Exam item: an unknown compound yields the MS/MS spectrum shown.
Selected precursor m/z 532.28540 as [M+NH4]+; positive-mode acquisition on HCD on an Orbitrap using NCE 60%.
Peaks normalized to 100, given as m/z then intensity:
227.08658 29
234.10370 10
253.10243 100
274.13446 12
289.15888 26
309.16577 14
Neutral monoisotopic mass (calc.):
514.2519
Which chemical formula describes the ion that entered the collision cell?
C33H39FNO4+
Base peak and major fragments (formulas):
309.16577 C21H22FO+, 289.15888 C21H21O+, 274.13446 C20H18O+, 253.10243 C17H14FO+, 234.10370 C17H14O+, 227.08658 C15H12FO+
State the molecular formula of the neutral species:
C33H35FO4
Determine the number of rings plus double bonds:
16
Which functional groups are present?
carboxylic acid; methoxy; benzene ring; aryl fluoride
Annotation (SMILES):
COc1ccc(F)c(-c2ccc(COc3cccc(C(CC(=O)O)C4CC4)c3)cc2C2=CCCC2(C)C)c1
